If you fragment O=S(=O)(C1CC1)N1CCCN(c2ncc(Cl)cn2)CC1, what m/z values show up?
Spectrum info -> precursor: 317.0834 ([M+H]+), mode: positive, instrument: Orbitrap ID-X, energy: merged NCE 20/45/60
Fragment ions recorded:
57.0572	28
68.0493	89
69.0571	64
82.0649	150
83.0727	305
130.0165	66
131.0244	25
142.0165	95
144.0322	38
154.0165	41
156.0321	99
168.0323	36
169.0401	35
170.0478	117
197.0587	22
317.0832	999
